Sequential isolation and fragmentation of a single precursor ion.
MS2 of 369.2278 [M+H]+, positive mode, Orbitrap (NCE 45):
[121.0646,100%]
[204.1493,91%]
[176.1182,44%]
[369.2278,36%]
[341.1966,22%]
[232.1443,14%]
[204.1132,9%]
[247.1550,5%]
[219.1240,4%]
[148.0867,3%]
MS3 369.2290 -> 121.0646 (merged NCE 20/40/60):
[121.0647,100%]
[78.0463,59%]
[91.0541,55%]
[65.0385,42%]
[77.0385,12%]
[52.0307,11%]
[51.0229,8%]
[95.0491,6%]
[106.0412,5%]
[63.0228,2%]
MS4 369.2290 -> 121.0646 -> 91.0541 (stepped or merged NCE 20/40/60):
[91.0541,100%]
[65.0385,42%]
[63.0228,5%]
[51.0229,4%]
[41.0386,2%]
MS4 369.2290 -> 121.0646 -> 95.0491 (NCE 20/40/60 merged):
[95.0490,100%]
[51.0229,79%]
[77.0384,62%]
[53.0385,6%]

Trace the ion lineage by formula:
C21H29N4O2+ -(C13H20N4O)-> C8H9O+ -(CH2O)-> C7H7+
C21H29N4O2+ -(C13H20N4O)-> C8H9O+ -(C2H2)-> C6H7O+
formula: C21H28N4O2
name: 2-(DIETHYLAMINO)-N-[(3-METHOXYPHENYL)METHYL]-5,6,7,8-TETRAHYDROQUINAZOLINE-6-CARBOXAMIDE
smiles: CCN(CC)c1ncc2c(n1)CCC(C(=O)NCc1cccc(OC)c1)C2
